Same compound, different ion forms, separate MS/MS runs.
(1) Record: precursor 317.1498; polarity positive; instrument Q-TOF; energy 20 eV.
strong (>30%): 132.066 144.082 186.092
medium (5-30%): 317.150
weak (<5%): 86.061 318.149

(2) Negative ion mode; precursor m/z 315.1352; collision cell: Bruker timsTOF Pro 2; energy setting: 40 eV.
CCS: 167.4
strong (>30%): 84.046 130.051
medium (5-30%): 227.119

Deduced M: 316.1425 from 317.1498 as [M+H]+; 316.1425 from 315.1352 as [M-H]-.
- What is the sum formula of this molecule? C17H20N2O4
- Assign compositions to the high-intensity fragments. from the [M+H]+ precursor, 186.092 C12H12NO+; 144.082 C10H10N+; 132.066 C5H10NO3+
- Output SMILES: Cc1cccc2c(CCC(=O)N3CCOC(C(=O)O)C3)c[nH]c12
